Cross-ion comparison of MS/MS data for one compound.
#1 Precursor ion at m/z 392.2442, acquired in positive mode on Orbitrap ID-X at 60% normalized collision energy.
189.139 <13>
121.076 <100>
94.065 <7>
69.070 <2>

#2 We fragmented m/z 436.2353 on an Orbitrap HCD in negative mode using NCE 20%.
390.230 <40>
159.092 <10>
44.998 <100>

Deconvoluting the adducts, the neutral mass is 391.2369 from 392.2442 as [M+H]+; 391.2371 from 436.2353 as [M+HCOO]-.
FORMULA	C23H29N5O
FRAGMENTS	from the [M+HCOO]- precursor, 390.230 C23H28N5O-, 159.092 C10H11N2-
SMILES	CC(C)(C#N)c1ccc(NC(=O)NC2CCCc3cn(C4CCCC4)nc32)cc1
